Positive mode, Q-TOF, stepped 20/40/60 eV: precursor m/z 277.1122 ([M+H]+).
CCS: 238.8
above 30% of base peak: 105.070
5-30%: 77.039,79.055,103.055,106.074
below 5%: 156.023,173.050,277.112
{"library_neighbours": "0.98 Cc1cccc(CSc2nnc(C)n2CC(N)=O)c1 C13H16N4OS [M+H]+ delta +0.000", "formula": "C13H16N4OS", "smiles": "C(Sc1nnc(C)n1CC(N)=O)c1ccccc1C"}
